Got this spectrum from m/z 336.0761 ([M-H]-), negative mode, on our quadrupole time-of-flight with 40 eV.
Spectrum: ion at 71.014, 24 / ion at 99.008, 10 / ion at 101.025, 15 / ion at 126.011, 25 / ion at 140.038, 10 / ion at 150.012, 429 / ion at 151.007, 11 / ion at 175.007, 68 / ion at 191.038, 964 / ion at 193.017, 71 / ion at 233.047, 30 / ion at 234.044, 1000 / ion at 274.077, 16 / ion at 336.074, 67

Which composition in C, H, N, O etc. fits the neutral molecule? C15H16ClN3O4
Compound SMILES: C(CNC(=O)c1cn(-c2ccc(Cl)cc2)nc1C)C(O)C(=O)O
